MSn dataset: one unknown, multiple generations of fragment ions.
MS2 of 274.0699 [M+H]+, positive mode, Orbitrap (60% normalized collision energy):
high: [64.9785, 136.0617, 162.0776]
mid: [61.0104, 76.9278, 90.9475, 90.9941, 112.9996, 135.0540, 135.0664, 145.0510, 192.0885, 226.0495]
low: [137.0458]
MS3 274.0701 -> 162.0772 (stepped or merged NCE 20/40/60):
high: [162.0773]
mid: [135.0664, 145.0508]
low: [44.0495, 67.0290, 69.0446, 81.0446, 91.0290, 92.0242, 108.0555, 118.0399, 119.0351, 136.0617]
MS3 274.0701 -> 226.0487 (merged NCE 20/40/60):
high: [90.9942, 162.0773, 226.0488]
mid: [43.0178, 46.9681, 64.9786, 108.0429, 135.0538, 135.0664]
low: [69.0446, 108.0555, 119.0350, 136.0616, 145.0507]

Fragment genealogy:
C8H13N5O4P+ -(CH5O4P)-> C7H8N5+
C8H13N5O4P+ -(CH4O2)-> C7H9N5O2P+
Molecular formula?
C8H12N5O4P
Class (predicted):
Organoheterocyclic compounds > Imidazopyrimidines > Purines and purine derivatives
Putative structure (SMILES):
Nc1ncnc2c1ncn2CCOCP(=O)(O)O
Structure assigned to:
Adefovir
